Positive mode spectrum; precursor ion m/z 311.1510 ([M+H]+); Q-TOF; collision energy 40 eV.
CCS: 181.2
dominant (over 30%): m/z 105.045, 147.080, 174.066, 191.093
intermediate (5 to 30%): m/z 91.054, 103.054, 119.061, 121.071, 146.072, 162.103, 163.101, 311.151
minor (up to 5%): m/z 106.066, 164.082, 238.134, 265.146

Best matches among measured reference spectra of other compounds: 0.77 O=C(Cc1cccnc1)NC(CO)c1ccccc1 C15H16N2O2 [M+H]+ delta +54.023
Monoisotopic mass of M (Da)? 310.1430
Candidate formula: C17H18N4O2
Notable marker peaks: 91.054 = benzyl/tropylium
Which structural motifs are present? amide, alcohol, benzene ring, pyridine, pyrazole
Write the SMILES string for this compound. Cc1cc(C(=O)NC(CO)c2ccccc2)c2cnn(C)c2n1
